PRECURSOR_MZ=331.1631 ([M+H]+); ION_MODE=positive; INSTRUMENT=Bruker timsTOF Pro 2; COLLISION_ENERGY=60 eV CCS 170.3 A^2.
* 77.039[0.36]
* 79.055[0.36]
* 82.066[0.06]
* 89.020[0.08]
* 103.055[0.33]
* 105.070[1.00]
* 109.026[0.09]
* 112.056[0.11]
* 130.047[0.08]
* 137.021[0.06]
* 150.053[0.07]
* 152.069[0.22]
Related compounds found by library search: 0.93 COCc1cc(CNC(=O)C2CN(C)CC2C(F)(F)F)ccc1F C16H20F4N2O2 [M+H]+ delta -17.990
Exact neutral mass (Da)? 330.1555
Formula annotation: C16H21F3N2O2
Give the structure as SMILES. COCc1cccc(CNC(=O)C2CN(C)CC2C(F)(F)F)c1
